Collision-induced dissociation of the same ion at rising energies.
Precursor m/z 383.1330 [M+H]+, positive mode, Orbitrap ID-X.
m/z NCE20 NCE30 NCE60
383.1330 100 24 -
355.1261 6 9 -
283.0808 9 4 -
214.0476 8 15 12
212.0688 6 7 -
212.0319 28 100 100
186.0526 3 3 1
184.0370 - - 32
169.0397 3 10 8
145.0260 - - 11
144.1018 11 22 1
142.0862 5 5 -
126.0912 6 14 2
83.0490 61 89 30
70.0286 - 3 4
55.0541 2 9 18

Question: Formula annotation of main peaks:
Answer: 145.0260 C7H4F3+, 144.1018 C7H14NO2+, 126.0912 C7H12NO+, 83.0490 C5H7O+, 55.0541 C4H7+
Question: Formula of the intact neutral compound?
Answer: C17H17F3N4O3
Question: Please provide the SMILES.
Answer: O=C(c1cn(-c2cccc(C(F)(F)F)c2)nn1)N1CCOCC12CCOC2
